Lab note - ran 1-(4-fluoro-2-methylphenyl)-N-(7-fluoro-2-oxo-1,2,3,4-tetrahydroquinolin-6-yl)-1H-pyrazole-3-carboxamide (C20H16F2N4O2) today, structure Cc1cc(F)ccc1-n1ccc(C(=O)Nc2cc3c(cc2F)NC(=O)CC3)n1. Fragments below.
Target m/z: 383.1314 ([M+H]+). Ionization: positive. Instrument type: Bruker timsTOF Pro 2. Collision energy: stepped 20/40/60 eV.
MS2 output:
big peaks: 203.062, 383.133 [C20H17F2N4O2+] | mid-size peaks: 148.056, 160.044, 165.046 [C8H6FN2O+], 177.083, 189.047, 207.057 [C10H8FN2O2+] | small peaks: 135.048, 146.040 [C9H5FN+], 175.067 [C10H8FN2+], 321.116, 363.126 [C20H16FN4O2+], 365.121 [C20H15F2N4O+]
CCS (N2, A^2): 200.4
